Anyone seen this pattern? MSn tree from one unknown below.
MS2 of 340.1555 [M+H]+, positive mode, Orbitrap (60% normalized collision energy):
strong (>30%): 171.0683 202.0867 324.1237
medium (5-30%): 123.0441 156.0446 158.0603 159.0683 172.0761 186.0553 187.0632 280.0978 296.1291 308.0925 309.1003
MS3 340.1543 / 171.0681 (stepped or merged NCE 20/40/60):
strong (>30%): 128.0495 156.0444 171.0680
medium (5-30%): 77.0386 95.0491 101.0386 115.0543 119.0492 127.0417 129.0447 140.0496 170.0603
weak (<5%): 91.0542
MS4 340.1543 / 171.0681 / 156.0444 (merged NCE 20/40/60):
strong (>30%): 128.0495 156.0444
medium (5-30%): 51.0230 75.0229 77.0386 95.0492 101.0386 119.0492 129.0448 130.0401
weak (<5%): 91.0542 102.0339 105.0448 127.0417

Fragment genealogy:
C20H22NO4+, minus C9H13O3 gives C11H9NO+, minus CH3 gives C10H6NO+
Which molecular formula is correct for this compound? C20H21NO4. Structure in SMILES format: COc1ccc(Cc2nccc3cc(OC)c(OC)cc23)cc1OC. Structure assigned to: papaverine. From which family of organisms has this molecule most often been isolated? Papaveraceae.
